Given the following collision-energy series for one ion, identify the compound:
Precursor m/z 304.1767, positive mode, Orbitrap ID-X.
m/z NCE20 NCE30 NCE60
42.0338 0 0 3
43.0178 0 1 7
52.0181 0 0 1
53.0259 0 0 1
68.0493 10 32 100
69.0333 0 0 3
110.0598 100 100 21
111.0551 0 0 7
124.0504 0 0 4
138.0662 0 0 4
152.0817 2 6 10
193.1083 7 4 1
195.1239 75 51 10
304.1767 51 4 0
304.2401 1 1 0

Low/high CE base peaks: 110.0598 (C6H8NO+) / 68.0493 (C4H6N+).
Question: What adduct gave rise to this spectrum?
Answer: [M+H]+
Question: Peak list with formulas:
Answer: 195.1239 C9H15N4O+; 110.0598 C6H8NO+; 68.0493 C4H6N+
Question: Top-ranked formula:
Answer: C15H21N5O2
Question: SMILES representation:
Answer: COc1cc(N2CCN(Cc3c(C)noc3C)CC2)ncn1
